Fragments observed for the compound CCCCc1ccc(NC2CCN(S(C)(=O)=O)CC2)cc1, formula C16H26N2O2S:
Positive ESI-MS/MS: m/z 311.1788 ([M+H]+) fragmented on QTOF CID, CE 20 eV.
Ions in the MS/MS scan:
83.0735: 2.2% <C5H9N+>, 84.0811: 8.2% <C5H10N+>, 108.0120: 11.4% <C2H6NO2S+>, 150.1282: 30.1% <C10H16N+>, 162.0590: 100.0% <C6H12NO2S+>, 164.0544: 5.2%, 311.1790: 94.0% <C16H27N2O2S+>
Ion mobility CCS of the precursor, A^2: 177.9
